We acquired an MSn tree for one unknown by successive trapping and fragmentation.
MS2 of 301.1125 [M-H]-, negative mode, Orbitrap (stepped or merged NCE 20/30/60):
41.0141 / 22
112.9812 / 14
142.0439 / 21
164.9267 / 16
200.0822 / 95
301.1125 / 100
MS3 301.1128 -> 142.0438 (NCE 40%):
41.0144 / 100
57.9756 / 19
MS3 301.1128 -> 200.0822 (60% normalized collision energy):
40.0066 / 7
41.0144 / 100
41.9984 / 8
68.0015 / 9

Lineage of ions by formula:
C15H17N4OS- -(C10H9NO)-> C5H8N3S-
{"formula": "C15H18N4OS", "smiles": "CCCc1nsc(NC2CCc3ccccc3NC2=O)n1"}
